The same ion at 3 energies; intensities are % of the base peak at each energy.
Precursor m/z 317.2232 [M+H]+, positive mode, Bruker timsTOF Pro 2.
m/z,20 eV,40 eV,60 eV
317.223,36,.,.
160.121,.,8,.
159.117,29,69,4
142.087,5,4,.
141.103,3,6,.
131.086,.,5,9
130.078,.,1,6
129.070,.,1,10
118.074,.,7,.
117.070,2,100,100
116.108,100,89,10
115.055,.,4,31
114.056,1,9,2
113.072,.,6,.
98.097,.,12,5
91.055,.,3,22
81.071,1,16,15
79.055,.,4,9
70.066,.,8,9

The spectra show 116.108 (C6H14NO+) as the strongest signal at low energy, with 117.070 (C9H9+) taking its place at high energy.
Label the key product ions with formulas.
159.117 C12H15+, 129.070 C10H9+, 117.070 C9H9+, 116.108 C6H14NO+, 115.055 C9H7+, 98.097 C6H12N+, 91.055 C7H7+, 81.071 C6H9+
Candidate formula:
C19H28N2O2
Inferred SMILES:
c1cccc2c1C(C)(C)CCC2NC(=O)N1CCCC1CCO
